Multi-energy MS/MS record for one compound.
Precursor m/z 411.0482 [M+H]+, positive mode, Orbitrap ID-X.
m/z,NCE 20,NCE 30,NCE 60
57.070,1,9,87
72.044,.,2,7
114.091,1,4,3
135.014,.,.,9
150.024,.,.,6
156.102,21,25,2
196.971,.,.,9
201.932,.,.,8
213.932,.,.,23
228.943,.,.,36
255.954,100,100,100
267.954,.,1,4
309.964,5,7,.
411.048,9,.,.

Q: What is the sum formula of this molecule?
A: C16H19BrN4O2S
Q: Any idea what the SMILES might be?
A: Brc1ccc(-c2csc(NC(=O)CCNC(=O)C(C)(C)C)n2)nc1
